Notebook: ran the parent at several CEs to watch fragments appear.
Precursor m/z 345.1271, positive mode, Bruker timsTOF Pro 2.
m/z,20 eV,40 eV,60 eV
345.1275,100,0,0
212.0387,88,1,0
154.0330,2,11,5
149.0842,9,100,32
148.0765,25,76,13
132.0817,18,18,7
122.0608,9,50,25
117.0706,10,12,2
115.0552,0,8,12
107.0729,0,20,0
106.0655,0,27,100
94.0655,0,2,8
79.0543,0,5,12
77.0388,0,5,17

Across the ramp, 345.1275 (C18H21N2O3S+) is the base peak at the low end and 106.0655 (C7H8N+) at the high end.
Q: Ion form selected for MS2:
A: [M+H]+
Q: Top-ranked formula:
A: C18H20N2O3S
Q: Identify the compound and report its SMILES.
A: CC(=O)N(C)c1ccc(S(=O)(=O)NC2CC2c2ccccc2)cc1
